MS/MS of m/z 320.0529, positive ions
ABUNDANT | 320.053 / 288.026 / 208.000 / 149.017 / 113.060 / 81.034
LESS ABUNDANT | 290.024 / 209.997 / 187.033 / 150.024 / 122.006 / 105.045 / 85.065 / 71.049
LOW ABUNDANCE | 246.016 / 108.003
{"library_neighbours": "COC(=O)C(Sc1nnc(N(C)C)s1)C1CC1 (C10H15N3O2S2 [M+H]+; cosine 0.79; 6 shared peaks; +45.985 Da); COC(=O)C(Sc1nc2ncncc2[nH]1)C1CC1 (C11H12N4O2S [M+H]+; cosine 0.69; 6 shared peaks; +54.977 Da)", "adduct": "[M+H]+", "formula": "C14H13N3O2S2", "neutral_losses": "CH4O (methanol) to 288.026", "groups": "ester; methoxy; thioether; benzene ring; thiazole", "smiles": "n1nc(SC2CC(C(=O)OC)C2)n2c1sc1ccccc12", "instrument": "Bruker timsTOF Pro 2", "collision_energy": "stepped 20/40/60 eV", "ccs": "172.1"}
